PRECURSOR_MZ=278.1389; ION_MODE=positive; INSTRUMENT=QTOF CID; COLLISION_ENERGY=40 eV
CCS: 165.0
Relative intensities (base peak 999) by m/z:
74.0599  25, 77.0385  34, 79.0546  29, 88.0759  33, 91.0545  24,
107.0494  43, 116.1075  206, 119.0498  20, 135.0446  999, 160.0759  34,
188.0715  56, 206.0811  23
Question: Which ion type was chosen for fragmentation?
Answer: [M+H]+
Question: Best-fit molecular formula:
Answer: C15H19NO4
Question: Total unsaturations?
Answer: 7
Question: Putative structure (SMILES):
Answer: CC1CCOCCN1C(=O)Cc1cccc(C(=O)O)c1
